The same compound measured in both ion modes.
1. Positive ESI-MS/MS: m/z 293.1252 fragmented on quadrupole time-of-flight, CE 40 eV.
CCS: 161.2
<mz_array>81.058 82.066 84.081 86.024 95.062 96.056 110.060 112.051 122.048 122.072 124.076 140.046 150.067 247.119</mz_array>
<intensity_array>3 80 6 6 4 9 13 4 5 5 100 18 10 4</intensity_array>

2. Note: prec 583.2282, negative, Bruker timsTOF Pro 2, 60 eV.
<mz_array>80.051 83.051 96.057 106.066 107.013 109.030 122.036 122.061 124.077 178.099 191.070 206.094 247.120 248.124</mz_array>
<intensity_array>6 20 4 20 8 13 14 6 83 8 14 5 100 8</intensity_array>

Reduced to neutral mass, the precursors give 292.1179 from 293.1252 as [M+H]+; 292.1177 from 583.2282 as [2M-H]-.
What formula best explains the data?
C13H16N4O4
Fragmentation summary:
from the [2M-H]- precursor, 247.120 C12H15N4O2-, 124.077 C7H10NO-, 122.036 C5H4N3O-, 106.066 C7H8N-, 80.051 C5H6N-
SMILES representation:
C(=O)(O)Cn1cc(NC(=O)C(C)c2c(C)noc2C)cn1
